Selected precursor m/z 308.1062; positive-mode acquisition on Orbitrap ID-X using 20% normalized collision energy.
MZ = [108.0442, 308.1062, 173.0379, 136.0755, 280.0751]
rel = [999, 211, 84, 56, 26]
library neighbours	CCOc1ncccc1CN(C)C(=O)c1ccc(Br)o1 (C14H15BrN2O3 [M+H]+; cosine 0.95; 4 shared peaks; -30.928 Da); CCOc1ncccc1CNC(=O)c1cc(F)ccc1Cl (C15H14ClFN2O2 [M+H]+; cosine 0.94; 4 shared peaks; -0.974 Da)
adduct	[M+H]+
formula	C14H17N3O3S
smiles	CCOc1ncccc1CN(C)S(=O)(=O)c1cccnc1
name	N-[(2-ETHOXYPYRIDIN-3-YL)METHYL]-N-METHYLPYRIDINE-3-SULFONAMIDE
